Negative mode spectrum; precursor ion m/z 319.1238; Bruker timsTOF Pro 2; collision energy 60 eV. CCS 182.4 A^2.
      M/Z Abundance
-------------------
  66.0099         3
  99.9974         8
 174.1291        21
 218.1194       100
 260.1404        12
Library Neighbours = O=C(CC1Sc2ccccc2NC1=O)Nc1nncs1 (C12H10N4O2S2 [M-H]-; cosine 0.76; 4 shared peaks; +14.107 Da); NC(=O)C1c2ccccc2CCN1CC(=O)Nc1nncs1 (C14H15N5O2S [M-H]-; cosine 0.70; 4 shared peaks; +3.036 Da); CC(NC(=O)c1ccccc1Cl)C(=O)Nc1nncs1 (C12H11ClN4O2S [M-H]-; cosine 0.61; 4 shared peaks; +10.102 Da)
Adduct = [M-H]-
Formula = C15H20N4O2S
Smiles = O=C(CNC(=O)C12CC3CC(CC(C3)C1)C2)Nc1nncs1
Name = 2-[(adamantan-1-yl)formamido]-N-(1,3,4-thiadiazol-2-yl)acetamide
